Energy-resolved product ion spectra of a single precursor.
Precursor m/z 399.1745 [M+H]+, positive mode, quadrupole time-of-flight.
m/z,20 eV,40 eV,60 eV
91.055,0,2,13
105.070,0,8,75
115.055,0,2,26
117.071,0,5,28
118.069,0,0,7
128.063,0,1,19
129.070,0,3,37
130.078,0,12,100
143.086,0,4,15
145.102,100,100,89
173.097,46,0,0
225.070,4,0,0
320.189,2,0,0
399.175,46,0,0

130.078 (C10H10+) becomes the base peak at high energy, while 145.102 (C11H13+) holds that role at low energy.
Fragment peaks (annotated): 173.097 C12H13O+, 145.102 C11H13+, 143.086 C11H11+, 130.078 C10H10+, 129.070 C10H9+, 128.063 C10H8+, 117.071 C9H9+, 115.055 C9H7+. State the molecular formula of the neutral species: C22H26N2O3S. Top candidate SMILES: Cc1cc(C)cc(C2(C(=O)N3CCN(S(C)(=O)=O)c4ccccc4C3)CC2)c1.
